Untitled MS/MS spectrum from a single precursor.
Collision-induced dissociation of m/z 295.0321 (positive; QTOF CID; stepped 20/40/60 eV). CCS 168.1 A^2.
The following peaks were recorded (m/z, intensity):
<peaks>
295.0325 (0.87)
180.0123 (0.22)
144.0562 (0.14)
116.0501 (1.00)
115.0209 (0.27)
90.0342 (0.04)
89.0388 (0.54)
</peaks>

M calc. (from [M+H]+): 295.0321 - 1.0073 = 294.0248 Da
A 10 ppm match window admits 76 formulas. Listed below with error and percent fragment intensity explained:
C11H10N4O2S2 +1.0 ppm, 100%
C8H6ClF3N6O +1.5 ppm, 100%
C7H6F3N6O2P +2.1 ppm, 100%
C9H15N2O3PS2 -4.6 ppm, 100%
C8H8F2N4O4S +4.7 ppm, 100%
Equal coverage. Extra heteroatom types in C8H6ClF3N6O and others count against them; C11H10N4O2S2 stands (+1.0 ppm, RDBE 9).
Fragment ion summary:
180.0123 C8H6NO2S+, loss of C3H5N3S
116.0501 C8H6N+, loss of C3H5N3O2S2
115.0209 C5H7OS+, loss of C6H4N4OS
89.0388 C7H5+, loss of C4H6N4O2S2
Our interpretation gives 4-(cyanomethyl)-N-(5-methyl-1,3,4-thiadiazol-2-yl)benzene-1-sulfonamide (C11H10N4O2S2): Cc1nnc(NS(=O)(=O)c2ccc(CC#N)cc2)s1
